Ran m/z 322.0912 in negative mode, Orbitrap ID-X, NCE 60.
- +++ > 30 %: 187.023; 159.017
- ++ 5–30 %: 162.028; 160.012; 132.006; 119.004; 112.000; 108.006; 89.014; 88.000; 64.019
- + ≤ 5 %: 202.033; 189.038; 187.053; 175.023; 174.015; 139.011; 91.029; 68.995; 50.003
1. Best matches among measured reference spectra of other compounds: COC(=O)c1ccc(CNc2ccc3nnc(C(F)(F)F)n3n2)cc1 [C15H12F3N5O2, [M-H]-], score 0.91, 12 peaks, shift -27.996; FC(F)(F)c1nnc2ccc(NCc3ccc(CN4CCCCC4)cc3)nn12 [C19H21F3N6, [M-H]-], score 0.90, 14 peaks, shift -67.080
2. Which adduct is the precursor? [M-H]-
3. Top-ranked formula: C14H12F3N5O
4. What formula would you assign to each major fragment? 202.033 C6H3F3N5-; 189.038 C6H4F3N4-; 187.023 C6H2F3N4-
5. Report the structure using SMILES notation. OC(CNc1ccc2nnc(C(F)(F)F)n2n1)c1ccccc1
